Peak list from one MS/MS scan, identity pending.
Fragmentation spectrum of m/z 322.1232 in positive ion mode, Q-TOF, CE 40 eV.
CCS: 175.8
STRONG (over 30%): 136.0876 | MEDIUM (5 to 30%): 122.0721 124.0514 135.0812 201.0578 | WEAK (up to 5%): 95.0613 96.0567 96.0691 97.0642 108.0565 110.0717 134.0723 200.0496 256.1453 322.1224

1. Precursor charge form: [M+H]+
2. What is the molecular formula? C15H19N3O3S
3. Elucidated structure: Cc1ccc(C)c(OCc2nnc3n2CCS(=O)(=O)CC3)c1
